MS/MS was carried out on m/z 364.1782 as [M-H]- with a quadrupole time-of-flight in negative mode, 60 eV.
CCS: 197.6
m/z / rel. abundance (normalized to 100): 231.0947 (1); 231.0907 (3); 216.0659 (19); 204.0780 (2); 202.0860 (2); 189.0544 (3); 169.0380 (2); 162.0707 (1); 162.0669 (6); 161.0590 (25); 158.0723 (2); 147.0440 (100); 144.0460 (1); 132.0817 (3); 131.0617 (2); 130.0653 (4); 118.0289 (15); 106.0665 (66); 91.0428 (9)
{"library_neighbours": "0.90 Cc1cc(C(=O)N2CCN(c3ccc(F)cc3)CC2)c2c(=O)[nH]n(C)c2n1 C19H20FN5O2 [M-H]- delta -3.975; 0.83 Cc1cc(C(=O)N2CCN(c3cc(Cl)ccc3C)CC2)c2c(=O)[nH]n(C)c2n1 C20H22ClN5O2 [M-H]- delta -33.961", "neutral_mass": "365.1852", "formula": "C20H23N5O2", "groups": "amide, aniline nitrogen, benzene ring, pyridine, piperazine, pyrazole", "smiles": "Cc1cccc(N2CCN(C(=O)c3cc(C)nc4c3c(=O)[nH]n4C)CC2)c1"}
